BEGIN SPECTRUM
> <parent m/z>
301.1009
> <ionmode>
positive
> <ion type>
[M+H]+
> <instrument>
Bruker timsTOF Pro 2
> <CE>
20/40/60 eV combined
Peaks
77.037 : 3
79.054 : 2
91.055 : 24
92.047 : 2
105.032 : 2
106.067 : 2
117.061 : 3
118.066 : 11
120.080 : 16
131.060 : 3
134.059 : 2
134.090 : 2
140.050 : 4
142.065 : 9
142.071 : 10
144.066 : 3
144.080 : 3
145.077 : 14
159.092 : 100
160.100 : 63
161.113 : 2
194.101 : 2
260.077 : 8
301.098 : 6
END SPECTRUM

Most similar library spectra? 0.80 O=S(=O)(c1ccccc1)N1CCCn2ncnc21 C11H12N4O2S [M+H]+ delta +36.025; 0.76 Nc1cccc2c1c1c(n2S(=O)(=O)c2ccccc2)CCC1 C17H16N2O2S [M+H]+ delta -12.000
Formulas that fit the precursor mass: C16H16N2O2S (+1.2 ppm), C14H18FO4P (+3.2 ppm), C21H13FO (-4.7 ppm), C8H12F4N6O2 (-7.2 ppm), C10H21ClN2O4S (+8.6 ppm); 49 CHNOPSFCl formulas within 10 ppm
Based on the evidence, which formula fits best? C16H16N2O2S
Peak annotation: 160.100 C10H12N2+, 159.092 C10H11N2+, 145.077 C9H9N2+, 120.080 C8H10N+, 91.055 C7H7+
Structure, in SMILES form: Cc1ccc(N(CCC#N)S(=O)(=O)c2ccccc2)cc1
